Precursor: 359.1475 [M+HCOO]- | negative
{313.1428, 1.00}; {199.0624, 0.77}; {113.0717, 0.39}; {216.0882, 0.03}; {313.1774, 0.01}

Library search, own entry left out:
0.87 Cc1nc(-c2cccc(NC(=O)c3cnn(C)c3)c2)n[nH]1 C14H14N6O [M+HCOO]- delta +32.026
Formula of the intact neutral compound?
C15H18N6O2
Proposed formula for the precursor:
C16H19N6O4-
Degrees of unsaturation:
10
Annotated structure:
NC(=O)C1CCN(C(=O)NCc2ccnc(-n3cccn3)c2)C1
MS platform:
Bruker timsTOF Pro 2
Which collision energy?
20 eV
CCS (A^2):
188.8
